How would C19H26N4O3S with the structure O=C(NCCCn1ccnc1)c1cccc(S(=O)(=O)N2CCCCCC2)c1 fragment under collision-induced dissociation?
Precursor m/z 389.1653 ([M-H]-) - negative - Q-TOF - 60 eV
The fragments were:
# 质荷比|相对强度|归属
63.963|23|O2S-
64.971|20|HO2S-
67.030|12|C3H3N2-
67.032|3|
93.035|3|
162.060|100|C6H12NO2S-
CCS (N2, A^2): 197.6
